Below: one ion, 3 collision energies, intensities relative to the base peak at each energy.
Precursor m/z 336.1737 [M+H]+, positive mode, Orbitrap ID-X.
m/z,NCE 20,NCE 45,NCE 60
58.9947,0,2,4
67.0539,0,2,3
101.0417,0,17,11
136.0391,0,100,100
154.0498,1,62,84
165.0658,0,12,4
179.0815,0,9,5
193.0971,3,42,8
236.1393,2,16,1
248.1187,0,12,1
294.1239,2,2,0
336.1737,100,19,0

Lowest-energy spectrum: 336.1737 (C17H26N3O2S+) on top. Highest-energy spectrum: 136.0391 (C7H6NO2+) on top.
Top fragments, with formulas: 236.1393 C12H18N3O2+, 193.0971 C10H13N2O2+, 165.0658 C8H9N2O2+, 136.0391 C7H6NO2+, 101.0417 C5H9S+. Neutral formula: C17H25N3O2S. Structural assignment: C1CCN(C2CCSCC2)CCN1C(=O)c1cccn(C)c1=O.
